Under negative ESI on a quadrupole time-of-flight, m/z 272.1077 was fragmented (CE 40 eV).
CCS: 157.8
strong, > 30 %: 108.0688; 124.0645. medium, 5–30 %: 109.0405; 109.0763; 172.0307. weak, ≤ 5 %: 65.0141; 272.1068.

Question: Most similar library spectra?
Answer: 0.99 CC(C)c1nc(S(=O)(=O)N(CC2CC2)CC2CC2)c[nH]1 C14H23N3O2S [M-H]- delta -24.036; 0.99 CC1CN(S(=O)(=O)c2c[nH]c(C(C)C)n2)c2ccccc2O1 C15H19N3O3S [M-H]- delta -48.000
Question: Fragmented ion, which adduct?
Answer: [M-H]-
Question: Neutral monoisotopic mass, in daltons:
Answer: 273.1147
Question: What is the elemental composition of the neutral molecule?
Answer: C11H19N3O3S
Question: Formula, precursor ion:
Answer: C11H18N3O3S-
Question: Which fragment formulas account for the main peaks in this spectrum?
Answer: 172.0307 C6H8N2O2S-, 109.0763 C6H9N2-, 65.0141 C3HN2-
Question: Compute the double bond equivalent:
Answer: 4
Question: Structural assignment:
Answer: CC(C)c1nc(S(=O)(=O)N(CCO)C2CC2)c[nH]1
Question: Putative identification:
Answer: N-cyclopropyl-N-(2-hydroxyethyl)-2-(propan-2-yl)-1H-imidazole-4-sulfonamide
